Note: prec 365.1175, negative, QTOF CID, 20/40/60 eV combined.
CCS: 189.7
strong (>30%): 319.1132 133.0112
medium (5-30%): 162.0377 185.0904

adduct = [M+HCOO]-
formula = C16H20N2O3S
fragments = 319.1132 C16H19N2O3S-, 162.0377 C9H8NS-, 133.0112 C8H5S-
neutral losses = CH2O2 (formic acid from the adduct) to 319.1132
smiles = COC1CCOCC1NC(=O)NCc1cc2ccccc2s1
